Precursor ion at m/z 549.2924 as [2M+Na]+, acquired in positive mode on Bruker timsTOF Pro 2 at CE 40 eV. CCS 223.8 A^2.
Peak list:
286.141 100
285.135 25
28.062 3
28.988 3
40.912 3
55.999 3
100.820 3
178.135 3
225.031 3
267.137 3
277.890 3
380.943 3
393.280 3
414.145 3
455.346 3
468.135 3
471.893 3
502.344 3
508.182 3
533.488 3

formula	C15H21NO3
fragments	286.141 C15H21NNaO3+
smiles	C1CCCC(O)(CNC(=O)Cc2ccccc2O)C1
